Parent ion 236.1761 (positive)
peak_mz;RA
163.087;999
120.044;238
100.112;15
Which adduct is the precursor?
[M+H]+
Neutral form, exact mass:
235.1685
Possible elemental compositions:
C13H21N3O (+1.5 ppm), C10H22FN3O2 (-3.3 ppm)
State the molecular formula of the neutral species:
C13H21N3O
Q: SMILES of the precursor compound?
CCN(CC)CCNC(=O)c1ccc(N)cc1
Compound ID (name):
Procainamide
Instrument:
Orbitrap ID-X
CE:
NCE 30
